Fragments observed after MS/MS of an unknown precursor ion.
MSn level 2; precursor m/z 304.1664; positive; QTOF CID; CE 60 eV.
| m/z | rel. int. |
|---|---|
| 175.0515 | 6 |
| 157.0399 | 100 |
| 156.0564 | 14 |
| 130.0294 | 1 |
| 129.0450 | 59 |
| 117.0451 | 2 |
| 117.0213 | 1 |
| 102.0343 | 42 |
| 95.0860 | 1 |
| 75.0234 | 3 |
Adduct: [M+H]+
Neutral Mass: 303.1583
Precursor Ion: C16H22N3O3+
Fragments: 175.0515 C9H7N2O2+, 157.0399 C9H5N2O+, 156.0564 C9H6N3+, 129.0450 C8H5N2+, 102.0343 C7H4N+
Formula: C16H21N3O3
Rdbe: 8
Groups: amide, alcohol, benzene ring, imidazole
Smiles: O=C(NC1CCC(CO)CC1)c1cccc2[nH]c(CO)nc12
